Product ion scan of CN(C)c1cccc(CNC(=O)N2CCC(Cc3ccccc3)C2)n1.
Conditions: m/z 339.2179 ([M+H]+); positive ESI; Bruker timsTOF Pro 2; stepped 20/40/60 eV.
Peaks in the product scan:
+++ [30-100%]: m/z 135.092; 178.098
++ [5-30%]: m/z 91.055; 94.066; 106.066; 162.128; 339.219
+ [0-5%]: m/z 117.070; 120.069; 145.102
CCS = 187.1
